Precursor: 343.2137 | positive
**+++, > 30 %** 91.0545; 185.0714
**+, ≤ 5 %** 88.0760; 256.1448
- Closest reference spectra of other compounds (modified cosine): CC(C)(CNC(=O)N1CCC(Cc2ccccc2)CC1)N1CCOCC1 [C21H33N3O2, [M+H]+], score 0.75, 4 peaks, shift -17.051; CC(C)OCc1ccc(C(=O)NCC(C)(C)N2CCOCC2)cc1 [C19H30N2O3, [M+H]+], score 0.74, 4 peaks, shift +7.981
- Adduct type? [M+H]+
- Formulas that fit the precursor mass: C11H28ClFN8O (+1.6 ppm), C19H26N4O2 (+2.5 ppm), C16H30ClF3N2 (+4.3 ppm), C16H27F5N2 (-8.8 ppm); 33 CHNOPSFCl formulas within 10 ppm
- Formula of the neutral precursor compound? C19H26N4O2
- Peak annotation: 256.1448 C15H18N3O+; 185.0714 C11H9N2O+; 91.0545 C7H7+; 88.0760 C4H10NO+
- Can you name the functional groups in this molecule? amide; tertiary amine; benzene ring; morpholine; pyrazole
- Propose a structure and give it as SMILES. CC(C)(CNC(=O)c1cnn(Cc2ccccc2)c1)N1CCOCC1
- MS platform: Bruker timsTOF Pro 2
- Collision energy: 40 eV
- Collision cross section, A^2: 189.5
